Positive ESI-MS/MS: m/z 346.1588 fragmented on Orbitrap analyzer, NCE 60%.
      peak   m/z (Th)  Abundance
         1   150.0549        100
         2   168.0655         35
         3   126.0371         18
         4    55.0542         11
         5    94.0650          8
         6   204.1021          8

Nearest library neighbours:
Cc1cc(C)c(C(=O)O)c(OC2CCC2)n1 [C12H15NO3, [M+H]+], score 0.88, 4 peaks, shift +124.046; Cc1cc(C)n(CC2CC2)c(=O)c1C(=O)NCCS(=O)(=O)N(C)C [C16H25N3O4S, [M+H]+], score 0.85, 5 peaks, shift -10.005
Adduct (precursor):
[M+H]+
What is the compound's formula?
C18H23N3O2S
Which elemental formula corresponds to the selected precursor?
C18H24N3O2S+
Fragment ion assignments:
150.0549 C8H8NO2+; 126.0371 C6H8NS+; 55.0542 C4H7+
Functional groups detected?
amide, pyridine, thiazole
SMILES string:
c1(C)cc(C)c(C(=O)NCCc2csc(C)n2)c(=O)n1CC1CC1
